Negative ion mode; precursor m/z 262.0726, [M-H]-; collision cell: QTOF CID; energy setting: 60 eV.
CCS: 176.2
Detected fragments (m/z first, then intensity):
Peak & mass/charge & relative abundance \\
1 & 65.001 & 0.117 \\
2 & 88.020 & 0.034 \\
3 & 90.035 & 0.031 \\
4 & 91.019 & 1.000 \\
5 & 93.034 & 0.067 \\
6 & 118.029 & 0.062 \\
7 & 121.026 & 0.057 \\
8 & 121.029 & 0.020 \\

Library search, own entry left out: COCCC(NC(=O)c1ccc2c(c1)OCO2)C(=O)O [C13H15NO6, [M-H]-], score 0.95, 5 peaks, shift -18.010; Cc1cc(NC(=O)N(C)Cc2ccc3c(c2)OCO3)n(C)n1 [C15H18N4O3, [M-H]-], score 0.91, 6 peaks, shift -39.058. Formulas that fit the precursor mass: C13H13NO5 (+1.9 ppm), C14H14FNOS (+7.1 ppm), C12H14N3O2P (-9.5 ppm); 18 CHNOPSFCl formulas within 10 ppm. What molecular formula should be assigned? C13H13NO5. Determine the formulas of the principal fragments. 118.029 C7H4NO-; 93.034 C6H5O-; 91.019 C6H3O-. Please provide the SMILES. O=C(O)C1CCN(C(=O)c2ccc3c(c2)OCO3)C1. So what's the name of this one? 1-(1,3-dioxaindane-5-carbonyl)pyrrolidine-3-carboxylic acid.
